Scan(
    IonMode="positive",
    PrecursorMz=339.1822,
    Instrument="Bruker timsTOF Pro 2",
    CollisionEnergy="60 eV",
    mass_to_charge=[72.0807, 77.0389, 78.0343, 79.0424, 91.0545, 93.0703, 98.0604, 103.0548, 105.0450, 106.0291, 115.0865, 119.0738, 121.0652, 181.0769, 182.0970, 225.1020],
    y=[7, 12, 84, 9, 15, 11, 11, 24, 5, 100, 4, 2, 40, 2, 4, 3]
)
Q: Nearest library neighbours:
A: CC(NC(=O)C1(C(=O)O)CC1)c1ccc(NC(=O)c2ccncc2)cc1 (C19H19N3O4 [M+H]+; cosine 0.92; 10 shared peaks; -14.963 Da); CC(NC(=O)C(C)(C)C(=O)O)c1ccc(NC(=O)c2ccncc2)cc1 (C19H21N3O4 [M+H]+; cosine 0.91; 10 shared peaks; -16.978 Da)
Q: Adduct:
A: [M+H]+
Q: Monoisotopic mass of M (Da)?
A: 338.1743
Q: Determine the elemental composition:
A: C19H22N4O2
Q: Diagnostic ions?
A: 91.0545 = benzyl/tropylium; 77.0389 = phenyl
Q: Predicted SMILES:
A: CC(NC(=O)N1CCCC1)c1ccc(NC(=O)c2ccncc2)cc1
Q: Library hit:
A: N-(4-{1-[(pyrrolidine-1-carbonyl)amino]ethyl}phenyl)pyridine-4-carboxamide
